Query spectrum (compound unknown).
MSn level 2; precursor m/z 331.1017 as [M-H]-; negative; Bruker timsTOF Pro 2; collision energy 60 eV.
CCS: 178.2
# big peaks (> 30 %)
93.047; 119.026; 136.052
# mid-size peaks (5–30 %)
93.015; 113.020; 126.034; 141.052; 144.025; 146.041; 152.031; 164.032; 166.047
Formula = C16H14F2N4O2
Groups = amide, urea, benzene ring, pyridine, aryl fluoride
Smiles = N1(C(=O)Nc2ccc(C(N)=O)nc2)CCc2c(F)cc(F)cc2C1
